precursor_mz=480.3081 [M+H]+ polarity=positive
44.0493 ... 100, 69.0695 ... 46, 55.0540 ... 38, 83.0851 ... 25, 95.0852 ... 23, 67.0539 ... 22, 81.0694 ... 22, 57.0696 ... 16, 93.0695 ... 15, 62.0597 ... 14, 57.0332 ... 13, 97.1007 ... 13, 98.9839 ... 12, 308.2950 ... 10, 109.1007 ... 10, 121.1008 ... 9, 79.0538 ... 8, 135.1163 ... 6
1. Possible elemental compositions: C23H46NO7P (-0.8 ppm), C23H41ClF3N5 (+1.2 ppm), C24H47FNO3PS (+2.1 ppm), C24H50NO2PS2 (-2.6 ppm); 40 CHNOPSFCl formulas within 5 ppm
2. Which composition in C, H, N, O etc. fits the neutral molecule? C23H46NO7P
3. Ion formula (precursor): C23H47NO7P+
4. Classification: Lipids and lipid-like molecules / Glycerophospholipids
5. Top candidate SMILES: CCCCCCCCC=CCCCCCCCC(=O)OCC(O)COP(=O)(O)OCCN
6. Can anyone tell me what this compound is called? LPE 18:1
7. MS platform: Orbitrap ID-X
8. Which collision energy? NCE 60%
